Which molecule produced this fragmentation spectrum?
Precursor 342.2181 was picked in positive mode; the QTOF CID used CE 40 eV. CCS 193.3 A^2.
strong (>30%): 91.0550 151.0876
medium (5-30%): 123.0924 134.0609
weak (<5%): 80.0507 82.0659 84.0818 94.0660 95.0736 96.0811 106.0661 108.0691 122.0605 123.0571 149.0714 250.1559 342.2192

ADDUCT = [M+H]+
FORMULA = C20H27N3O2
SMILES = CC(C)CN(Cc1ccccc1)C(=O)c1cc(C2CCNCC2)no1
